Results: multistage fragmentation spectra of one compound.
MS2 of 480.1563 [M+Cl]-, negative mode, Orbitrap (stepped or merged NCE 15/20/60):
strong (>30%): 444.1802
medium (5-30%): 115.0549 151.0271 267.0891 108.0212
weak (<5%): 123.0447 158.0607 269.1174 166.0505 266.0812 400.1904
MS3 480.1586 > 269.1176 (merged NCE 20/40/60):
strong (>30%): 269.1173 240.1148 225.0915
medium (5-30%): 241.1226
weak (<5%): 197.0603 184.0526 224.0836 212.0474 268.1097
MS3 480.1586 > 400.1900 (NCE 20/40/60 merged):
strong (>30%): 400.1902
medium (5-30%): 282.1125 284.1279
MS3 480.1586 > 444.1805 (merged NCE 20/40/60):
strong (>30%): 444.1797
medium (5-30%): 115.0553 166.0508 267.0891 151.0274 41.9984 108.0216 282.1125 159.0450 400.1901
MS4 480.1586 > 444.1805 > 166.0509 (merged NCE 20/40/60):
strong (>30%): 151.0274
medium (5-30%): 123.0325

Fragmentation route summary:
C27H27ClNO5- -(C10H10ClNO2)-> C17H17O3-
C27H27ClNO5- -(CHClO2)-> C26H26NO3-
C27H27ClNO5- -(ClH)-> C27H26NO5- -(C19H18O2)-> C8H8NO3-
formula: C27H27NO5
smiles: COc1ccc(C(=O)NC2(C(=O)O)Cc3ccccc3C2)cc1OCCc1cccc(C)c1
